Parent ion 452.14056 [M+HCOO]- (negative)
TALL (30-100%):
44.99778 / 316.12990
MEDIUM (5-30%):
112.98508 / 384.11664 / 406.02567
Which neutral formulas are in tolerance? C18H22FN5O3S (-0.9 ppm), C21H21N5O2S (+1.9 ppm), C13H31ClN3O5PS (+3.2 ppm), C13H26FNO12 (-3.8 ppm); 71 CHNOPSFCl formulas within 5 ppm. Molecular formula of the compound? C18H22FN5O3S. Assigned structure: CN(C1CN(c2ccc(-c3ccc(F)cc3)nn2)C1)S(=O)(=O)N1CCOCC1. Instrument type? Orbitrap ID-X. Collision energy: 20% (normalized).
